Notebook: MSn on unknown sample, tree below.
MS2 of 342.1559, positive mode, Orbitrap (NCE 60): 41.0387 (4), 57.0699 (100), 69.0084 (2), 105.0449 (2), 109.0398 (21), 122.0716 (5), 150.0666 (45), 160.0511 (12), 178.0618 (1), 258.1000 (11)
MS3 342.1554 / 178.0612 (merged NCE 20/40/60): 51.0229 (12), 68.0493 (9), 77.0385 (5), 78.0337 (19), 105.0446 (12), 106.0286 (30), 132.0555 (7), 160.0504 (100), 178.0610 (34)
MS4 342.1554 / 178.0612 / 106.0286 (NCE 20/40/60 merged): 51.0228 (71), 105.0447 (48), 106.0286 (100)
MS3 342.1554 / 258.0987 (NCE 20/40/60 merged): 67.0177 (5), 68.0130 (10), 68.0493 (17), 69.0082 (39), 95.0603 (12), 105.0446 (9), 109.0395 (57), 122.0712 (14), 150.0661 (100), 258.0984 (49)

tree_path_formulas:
C17H20N5O3+, minus C9H12N2O gives C8H8N3O2+
C17H20N5O3+, minus C5H8O gives C12H12N5O2+
Adduct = [M+H]+
Formula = C17H19N5O3
Smiles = c1(C)cc(=O)nc(-n2nc(-c3ccco3)cc2NC(=O)C(C)(C)C)[nH]1
